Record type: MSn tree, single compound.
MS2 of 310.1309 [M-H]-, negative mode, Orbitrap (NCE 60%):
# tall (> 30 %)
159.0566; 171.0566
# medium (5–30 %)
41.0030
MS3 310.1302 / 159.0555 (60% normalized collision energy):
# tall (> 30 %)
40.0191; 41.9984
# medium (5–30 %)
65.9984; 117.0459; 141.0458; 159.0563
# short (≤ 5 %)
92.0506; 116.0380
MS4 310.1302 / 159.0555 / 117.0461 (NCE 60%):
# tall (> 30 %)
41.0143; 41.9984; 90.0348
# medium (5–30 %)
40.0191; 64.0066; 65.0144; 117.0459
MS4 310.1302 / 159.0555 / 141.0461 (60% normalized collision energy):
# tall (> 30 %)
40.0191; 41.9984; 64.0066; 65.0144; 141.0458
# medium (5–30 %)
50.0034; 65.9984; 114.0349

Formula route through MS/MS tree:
C16H16N5O2-, minus C7H9N3O gives C9H7N2O-, minus C2H2O gives C7H5N2-
C16H16N5O2-, minus C7H9N3O gives C9H7N2O-, minus H2O gives C9H5N2-
{"formula": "C16H17N5O2", "smiles": "Cn1cc(NC(=O)CCCc2nc(=O)c3ccccc3[nH]2)cn1"}
